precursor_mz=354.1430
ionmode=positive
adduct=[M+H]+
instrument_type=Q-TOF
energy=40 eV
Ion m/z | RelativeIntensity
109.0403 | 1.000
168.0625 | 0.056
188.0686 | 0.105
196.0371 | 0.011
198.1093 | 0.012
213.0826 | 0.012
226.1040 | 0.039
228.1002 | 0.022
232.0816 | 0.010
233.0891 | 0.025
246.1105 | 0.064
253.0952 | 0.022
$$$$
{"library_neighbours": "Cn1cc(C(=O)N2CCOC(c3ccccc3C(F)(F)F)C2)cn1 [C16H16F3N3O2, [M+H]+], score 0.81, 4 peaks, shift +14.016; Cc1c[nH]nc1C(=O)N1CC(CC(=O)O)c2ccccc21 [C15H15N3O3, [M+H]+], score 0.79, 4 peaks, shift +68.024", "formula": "C17H18F3N3O2", "smiles": "Cc1[nH]ncc1C(=O)N1CC(c2cccc(C(F)(F)F)c2)OCC1C", "name": "5-methyl-4-(5-methyl-1H-pyrazole-4-carbonyl)-2-[3-(trifluoromethyl)phenyl]morpholine"}
